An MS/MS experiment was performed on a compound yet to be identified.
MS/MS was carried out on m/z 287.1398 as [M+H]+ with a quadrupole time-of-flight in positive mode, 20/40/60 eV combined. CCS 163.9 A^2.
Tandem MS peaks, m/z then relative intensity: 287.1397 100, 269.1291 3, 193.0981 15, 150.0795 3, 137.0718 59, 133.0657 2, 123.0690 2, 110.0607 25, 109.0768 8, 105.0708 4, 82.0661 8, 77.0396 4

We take [M+H]+, so the intact neutral weighs 287.1398 - 1.0073 = 286.1325 Da.
The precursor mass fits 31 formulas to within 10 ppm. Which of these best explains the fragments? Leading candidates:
C9H18N8OS +0.3 ppm, 100%
C16H18N2O3 +2.7 ppm, 100%
C11H19ClN6O +5.7 ppm, 100%
C10H19N6O2P +6.3 ppm, 100%
Fragment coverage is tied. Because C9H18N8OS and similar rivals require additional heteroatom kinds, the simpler C16H18N2O3 is chosen (+2.7 ppm; RDBE 9).
Proposed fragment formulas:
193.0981 C10H13N2O2+, loss of C6H6O
137.0718 C7H9N2O+, loss of C9H10O2
109.0768 C6H9N2+, loss of C10H10O3
105.0708 C8H9+, loss of C8H10N2O3
77.0396 C6H5+, loss of C10H14N2O3; phenyl
Fragment-to-structure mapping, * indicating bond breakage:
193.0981 *CC(O)Cn1cnc2c(c1=O)CCC2
137.0718 *n1cnc2c(c1=O)CCC2
77.0396 *c1ccccc1
Output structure O=c1c2c(ncn1CC(O)COc1ccccc1)CCC2, formula C16H18N2O3.
